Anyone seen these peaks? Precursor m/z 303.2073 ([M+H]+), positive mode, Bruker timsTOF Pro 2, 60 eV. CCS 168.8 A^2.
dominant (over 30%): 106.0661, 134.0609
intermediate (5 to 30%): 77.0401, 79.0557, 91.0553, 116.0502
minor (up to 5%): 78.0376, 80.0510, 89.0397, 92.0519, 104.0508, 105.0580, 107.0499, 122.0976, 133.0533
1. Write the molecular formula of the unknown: C18H26N2O2
2. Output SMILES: NC(=O)c1cccc(CN2CCCC2C2CCCCC2O)c1
